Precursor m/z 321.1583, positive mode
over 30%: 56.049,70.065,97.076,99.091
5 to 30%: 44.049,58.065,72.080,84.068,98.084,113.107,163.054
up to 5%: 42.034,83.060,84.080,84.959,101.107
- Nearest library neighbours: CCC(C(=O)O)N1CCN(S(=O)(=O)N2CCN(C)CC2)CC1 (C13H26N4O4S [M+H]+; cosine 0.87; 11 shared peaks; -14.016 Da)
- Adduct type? [M+H]+
- Which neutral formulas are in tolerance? C15H20F4N2O (-0.5 ppm), C12H24N4O4S (-2.5 ppm), C17H24ClF3 (-2.6 ppm), C12H21FN4O5 (+4.5 ppm), C20H20N2O2 (-4.5 ppm); 17 CHNOPSFCl formulas within 5 ppm
- Top-ranked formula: C12H24N4O4S
- Top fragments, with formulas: 163.054 C5H11N2O2S+, 99.091 C5H11N2+, 98.084 C5H10N2+, 97.076 C5H9N2+, 72.080 C4H10N+, 70.065 C4H8N+, 58.065 C3H8N+, 56.049 C3H6N+
- Equivalents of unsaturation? 3
- Predicted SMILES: C1CN(S(=O)(=O)N2CCN(C(C)C(=O)O)CC2)CCN1C
- MS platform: Orbitrap ID-X
- Which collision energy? 60% (normalized)
